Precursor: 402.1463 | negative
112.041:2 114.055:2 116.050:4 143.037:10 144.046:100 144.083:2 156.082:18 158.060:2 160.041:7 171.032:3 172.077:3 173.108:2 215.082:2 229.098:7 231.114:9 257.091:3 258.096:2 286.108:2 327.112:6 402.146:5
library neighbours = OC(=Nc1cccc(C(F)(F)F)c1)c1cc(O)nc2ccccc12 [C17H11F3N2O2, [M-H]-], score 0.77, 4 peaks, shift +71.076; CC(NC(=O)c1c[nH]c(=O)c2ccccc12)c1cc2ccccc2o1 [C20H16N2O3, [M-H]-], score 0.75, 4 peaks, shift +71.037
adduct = [M-H]-
neutral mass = 403.1532
formula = C23H21N3O4
rdbe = 15
smiles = O=C1COCC(CC2CN(C(=O)c3c[nH]c(=O)c4ccccc34)c3ccccc32)N1
instrument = Bruker timsTOF Pro 2
collision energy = 40 eV
ccs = 206.2
